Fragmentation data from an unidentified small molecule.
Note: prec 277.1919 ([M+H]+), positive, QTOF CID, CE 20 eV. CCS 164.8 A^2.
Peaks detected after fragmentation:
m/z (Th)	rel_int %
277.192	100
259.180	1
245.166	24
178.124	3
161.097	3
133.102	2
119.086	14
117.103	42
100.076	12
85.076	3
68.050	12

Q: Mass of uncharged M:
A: 276.1838
Q: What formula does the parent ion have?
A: C16H25N2O2+
Q: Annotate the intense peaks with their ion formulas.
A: 245.166 C15H21N2O+; 161.097 C11H13O+; 119.086 C9H11+; 117.103 C5H13N2O+; 100.076 C5H10NO+; 68.050 C4H6N+
Q: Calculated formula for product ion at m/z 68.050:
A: C4H6N+
Q: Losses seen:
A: CH4O (methanol) to 245.166
Q: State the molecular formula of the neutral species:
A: C16H24N2O2
Q: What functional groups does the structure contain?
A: amide; methoxy; secondary amine; benzene ring; pyrrolidine
Q: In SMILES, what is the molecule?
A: COC1CNCC1NC(=O)CCc1ccc(C)cc1C
